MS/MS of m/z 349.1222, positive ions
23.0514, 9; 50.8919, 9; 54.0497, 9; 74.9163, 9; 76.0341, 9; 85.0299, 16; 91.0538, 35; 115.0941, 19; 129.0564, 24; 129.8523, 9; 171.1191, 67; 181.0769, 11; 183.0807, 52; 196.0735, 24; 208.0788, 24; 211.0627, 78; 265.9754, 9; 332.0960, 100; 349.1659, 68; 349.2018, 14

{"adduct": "[M+H]+", "formula": "C17H20N2O4S", "precursor_ion": "C17H21N2O4S+", "fragments": "332.0960 C17H18NO4S+; 91.0538 C7H7+", "rdbe": "9", "smiles": "COc1ccc(C(C)C)cc1S(=O)(=O)Nc1ccccc1C(N)=O", "instrument": "Bruker timsTOF Pro 2", "collision_energy": "20/40/60 eV combined", "ccs": "264.2"}
